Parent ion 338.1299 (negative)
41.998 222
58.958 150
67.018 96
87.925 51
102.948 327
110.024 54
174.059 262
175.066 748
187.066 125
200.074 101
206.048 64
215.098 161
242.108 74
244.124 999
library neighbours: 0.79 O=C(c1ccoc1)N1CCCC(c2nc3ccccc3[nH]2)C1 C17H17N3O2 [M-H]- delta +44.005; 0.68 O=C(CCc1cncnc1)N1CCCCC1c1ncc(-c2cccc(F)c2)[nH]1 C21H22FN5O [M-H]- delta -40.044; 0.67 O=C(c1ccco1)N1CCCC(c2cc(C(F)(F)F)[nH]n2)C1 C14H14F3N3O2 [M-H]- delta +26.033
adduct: [M-H]-
formula: C19H18FN3O2
fragments: 244.124 C14H15FN3-, 215.098 C13H12FN2-, 200.074 C12H9FN2-, 187.066 C11H8FN2-, 175.066 C10H8FN2-, 174.059 C10H7FN2-, 67.018 C4H3O-, 41.998 CNO-
smiles: O=C(c1ccoc1)N1CCCC(c2cc(-c3ccc(F)cc3)n[nH]2)C1
name: 3-[3-(4-FLUOROPHENYL)-1H-PYRAZOL-5-YL]-1-(FURAN-3-CARBONYL)PIPERIDINE
instrument: Orbitrap ID-X
collision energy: NCE 60
